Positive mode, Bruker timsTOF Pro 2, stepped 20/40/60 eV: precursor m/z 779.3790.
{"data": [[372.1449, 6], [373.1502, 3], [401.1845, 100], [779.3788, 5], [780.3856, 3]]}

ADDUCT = [2M+Na]+
FORMULA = C23H26N2O3
